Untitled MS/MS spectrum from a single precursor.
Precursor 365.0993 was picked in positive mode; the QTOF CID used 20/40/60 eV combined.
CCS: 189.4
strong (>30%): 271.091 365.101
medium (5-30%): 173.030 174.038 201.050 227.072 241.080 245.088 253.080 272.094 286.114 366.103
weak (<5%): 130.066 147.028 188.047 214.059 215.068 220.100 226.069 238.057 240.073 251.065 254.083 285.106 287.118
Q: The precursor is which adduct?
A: [M+H]+
Q: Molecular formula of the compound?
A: C17H20N2O3S2
Q: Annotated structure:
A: CC1Cc2cc(-c3csc(C4CCCO4)n3)ccc2N1S(C)(=O)=O
